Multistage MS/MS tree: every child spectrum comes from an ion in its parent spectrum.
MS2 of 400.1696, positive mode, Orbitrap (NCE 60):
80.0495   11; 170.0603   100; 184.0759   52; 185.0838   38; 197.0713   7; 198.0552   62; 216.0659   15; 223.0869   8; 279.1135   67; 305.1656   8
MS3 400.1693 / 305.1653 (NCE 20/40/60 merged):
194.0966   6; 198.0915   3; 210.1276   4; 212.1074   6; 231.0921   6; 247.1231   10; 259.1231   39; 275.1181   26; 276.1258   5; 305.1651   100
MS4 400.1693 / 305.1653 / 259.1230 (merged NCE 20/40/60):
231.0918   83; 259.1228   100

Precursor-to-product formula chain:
C21H26N3O3S+, minus CH5NO2S gives C20H21N2O+, minus C2H6O gives C18H15N2+
1. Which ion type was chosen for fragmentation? [M+H]+
2. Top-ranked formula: C21H25N3O3S
3. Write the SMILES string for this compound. CN=S1(=O)CCCC2(CCCN2C(=O)c2cccc(Oc3ccccn3)c2)C1
